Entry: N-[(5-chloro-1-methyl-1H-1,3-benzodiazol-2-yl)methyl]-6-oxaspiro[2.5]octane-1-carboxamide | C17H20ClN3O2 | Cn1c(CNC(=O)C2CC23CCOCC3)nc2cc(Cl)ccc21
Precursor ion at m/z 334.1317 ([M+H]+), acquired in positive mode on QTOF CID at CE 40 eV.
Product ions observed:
moderate [5-30%]: 77.039 / 93.070 / 196.064 | intense [30-100%]: 91.055 / 179.037
